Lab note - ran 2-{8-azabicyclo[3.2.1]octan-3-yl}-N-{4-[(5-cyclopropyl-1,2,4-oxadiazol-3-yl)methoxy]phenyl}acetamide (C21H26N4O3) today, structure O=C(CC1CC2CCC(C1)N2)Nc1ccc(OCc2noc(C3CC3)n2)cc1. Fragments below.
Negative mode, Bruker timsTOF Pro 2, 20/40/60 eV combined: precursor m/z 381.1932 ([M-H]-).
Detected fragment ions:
ProductMz: 258.1379 134.0255 351.1832 158.0352 158.0426 107.0372 106.0287 131.0482 78.0346 381.1952 205.0699 133.0663
int: 100 83 46 26 6 3 3 3 3 2 2 2
Ion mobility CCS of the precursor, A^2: 204.5
